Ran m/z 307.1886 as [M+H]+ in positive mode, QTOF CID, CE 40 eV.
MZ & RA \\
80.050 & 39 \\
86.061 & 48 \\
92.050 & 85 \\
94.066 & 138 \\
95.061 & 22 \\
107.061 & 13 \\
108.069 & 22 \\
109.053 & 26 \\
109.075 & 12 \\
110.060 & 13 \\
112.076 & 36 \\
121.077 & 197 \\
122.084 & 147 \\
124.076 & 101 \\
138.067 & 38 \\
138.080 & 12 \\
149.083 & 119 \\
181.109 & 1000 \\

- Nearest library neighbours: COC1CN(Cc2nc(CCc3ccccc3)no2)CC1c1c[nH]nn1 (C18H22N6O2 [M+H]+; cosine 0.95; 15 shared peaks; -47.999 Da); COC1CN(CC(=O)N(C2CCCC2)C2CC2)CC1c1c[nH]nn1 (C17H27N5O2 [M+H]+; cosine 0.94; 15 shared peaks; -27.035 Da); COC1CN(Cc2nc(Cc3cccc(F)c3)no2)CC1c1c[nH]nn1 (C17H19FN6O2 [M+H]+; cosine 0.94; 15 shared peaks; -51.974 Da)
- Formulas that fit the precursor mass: C19H27FS (-1.4 ppm), C14H22N6O2 (+2.9 ppm), C16H28F2OS (-5.1 ppm), C19H24F2O (+5.9 ppm), C11H26N6O2S (-8.1 ppm); 19 CHNOPSFCl formulas within 10 ppm
- Molecular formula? C14H22N6O2
- Key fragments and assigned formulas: 181.109 C8H13N4O+, 149.083 C7H9N4+, 124.076 C7H10NO+, 122.084 C7H10N2+, 121.077 C7H9N2+, 94.066 C6H8N+, 92.050 C6H6N+, 86.061 C4H8NO+
- SMILES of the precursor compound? COC1CN(Cc2nc(C(C)(C)C)no2)CC1c1c[nH]nn1
- Compound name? 3-tert-butyl-5-{[(3S,4S)-3-methoxy-4-(1H-1,2,3-triazol-4-yl)pyrrolidin-1-yl]methyl}-1,2,4-oxadiazole
